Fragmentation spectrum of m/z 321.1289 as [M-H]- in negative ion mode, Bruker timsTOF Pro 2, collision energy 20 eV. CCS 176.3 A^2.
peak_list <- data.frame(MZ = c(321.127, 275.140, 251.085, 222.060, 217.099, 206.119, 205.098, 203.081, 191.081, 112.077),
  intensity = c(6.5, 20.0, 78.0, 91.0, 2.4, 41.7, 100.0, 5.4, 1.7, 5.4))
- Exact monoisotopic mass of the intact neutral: 322.1351
- formula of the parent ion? C16H21N2O3S-
- Peak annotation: 251.085 C12H15N2O2S-; 222.060 C11H12NO2S-; 205.098 C11H13N2O2-
- What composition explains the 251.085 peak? C12H15N2O2S-
- what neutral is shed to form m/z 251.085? C4H6O
- So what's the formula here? C16H22N2O3S
- Hydrogen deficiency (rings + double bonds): 7
- Can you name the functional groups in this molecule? amide; methoxy; thioether; benzene ring
- Please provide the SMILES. CCCC(=O)N1CSCC1C(=O)NCc1cccc(OC)c1
